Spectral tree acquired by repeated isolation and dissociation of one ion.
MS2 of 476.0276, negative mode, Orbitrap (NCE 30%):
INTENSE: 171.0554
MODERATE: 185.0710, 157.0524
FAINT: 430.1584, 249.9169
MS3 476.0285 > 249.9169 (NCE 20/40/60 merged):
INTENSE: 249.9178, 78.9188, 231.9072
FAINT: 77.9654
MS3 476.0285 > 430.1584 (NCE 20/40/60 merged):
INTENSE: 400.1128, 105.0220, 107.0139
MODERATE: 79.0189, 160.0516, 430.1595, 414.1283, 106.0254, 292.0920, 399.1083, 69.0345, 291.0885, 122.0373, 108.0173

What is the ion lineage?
C20H19BrN3O4S- -(C14H14N2O)-> C6H5BrNO3S-
ADDUCT: [M-H]-
FORMULA: C20H20BrN3O4S
SMILES: CCOc1ccc(Br)cc1S(=O)(=O)NCCn1nc(-c2ccccc2)ccc1=O
